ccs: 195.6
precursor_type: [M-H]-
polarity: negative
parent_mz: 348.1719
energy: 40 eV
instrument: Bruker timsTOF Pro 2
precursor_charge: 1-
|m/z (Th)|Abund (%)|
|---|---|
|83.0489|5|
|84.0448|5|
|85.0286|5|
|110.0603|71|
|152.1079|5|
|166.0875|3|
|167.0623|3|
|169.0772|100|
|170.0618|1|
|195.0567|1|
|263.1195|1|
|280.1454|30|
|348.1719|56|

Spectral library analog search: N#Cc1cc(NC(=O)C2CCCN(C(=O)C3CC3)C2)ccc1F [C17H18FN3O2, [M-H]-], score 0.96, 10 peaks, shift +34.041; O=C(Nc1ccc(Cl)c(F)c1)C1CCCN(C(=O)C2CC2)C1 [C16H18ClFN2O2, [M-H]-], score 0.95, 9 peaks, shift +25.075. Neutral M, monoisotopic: 349.1790. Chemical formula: C21H23N3O2. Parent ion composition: C21H22N3O2-. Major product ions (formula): 280.1454 C17H18N3O-, 169.0772 C11H9N2-, 152.1079 C9H14NO-, 110.0603 C6H8NO-, 84.0448 C4H6NO-. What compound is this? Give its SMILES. O=C(Nc1ccncc1-c1ccccc1)C1CCCN(C(=O)C2CC2)C1.
